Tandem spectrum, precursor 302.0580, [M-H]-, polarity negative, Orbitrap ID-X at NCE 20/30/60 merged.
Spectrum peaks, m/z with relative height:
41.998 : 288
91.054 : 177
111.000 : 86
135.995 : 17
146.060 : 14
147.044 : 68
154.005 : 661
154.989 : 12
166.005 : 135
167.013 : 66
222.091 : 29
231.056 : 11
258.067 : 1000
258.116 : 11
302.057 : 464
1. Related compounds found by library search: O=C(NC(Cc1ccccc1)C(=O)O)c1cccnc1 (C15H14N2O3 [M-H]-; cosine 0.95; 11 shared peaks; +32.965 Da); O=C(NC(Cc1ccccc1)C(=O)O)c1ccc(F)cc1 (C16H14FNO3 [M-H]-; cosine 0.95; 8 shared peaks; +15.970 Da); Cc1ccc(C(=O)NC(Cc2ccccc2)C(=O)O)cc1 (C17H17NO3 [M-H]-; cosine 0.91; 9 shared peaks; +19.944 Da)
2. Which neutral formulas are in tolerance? C14H10FN3O4 (-0.8 ppm), C17H9N3O3 (+2.9 ppm), C16H14ClNO3 (-3.1 ppm), C8H16Cl2FN5O2 (-4.1 ppm); 27 CHNOPSFCl formulas within 5 ppm
3. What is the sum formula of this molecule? C16H14ClNO3
4. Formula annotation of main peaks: 258.067 C15H13ClNO-, 154.005 C7H5ClNO-, 41.998 CNO-
5. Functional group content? carboxylic acid; amide; benzene ring; aryl chloride
6. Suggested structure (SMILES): O=C(NC(Cc1ccccc1)C(=O)O)c1ccc(Cl)cc1
7. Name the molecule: 2-[(4-chlorophenyl)formamido]-3-phenylpropanoic acid
